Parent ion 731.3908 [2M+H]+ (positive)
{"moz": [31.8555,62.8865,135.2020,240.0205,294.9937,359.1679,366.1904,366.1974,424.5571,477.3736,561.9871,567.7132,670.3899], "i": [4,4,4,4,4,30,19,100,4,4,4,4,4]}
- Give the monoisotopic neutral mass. 365.1915
- Which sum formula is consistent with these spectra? C19H25F2N3O2
- Formula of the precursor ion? C38H51F4N6O4+
- Structure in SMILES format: Cn1cc(C(=O)Nc2cc(F)c(OC(C)(C)C)c(F)c2)c(C(C)(C)C)n1
- Which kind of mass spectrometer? Bruker timsTOF Pro 2
- Energy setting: 20 eV
- CCS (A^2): 268.7
